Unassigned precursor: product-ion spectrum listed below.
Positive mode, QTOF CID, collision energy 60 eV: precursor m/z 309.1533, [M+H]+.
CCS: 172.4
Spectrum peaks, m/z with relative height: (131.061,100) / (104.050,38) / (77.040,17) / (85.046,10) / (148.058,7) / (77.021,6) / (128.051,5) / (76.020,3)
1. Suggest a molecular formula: C15H18F2N4O
2. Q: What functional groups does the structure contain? urea; benzene ring; piperidine; imidazole
3. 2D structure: CN(Cc1nc2ccccc2[nH]1)C(=O)N1CCC(F)(F)CC1
